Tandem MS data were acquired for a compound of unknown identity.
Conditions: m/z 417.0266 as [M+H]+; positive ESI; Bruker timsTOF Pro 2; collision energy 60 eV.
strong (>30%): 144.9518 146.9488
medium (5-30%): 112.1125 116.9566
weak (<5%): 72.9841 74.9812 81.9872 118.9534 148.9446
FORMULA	C17H18Cl2N2O2S2
GROUPS	amide; piperidine; thiophene; aryl chloride
SMILES	O=C(NCCC1CCN(C(=O)c2sccc2Cl)CC1)c1sccc1Cl
